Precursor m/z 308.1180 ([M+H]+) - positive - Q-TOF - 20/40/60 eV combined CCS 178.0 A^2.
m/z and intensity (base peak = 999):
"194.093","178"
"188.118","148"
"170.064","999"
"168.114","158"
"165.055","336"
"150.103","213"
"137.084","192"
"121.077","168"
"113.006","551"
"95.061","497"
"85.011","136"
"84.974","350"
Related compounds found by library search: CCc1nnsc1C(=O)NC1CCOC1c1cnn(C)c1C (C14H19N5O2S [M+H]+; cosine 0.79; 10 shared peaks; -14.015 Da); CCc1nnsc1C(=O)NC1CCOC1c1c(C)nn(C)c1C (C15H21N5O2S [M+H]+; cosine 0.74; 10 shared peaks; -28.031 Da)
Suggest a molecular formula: C13H17N5O2S
What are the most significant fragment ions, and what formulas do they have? 194.093 C9H12N3O2+, 150.103 C8H12N3+, 95.061 C5H7N2+
Q: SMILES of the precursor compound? CCc1nnsc1C(=O)NC1CCOC1c1cnn(C)c1
Give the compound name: 4-ethyl-N-[(2R,3S)-2-(1-methyl-1H-pyrazol-4-yl)oxolan-3-yl]-1,2,3-thiadiazole-5-carboxamide
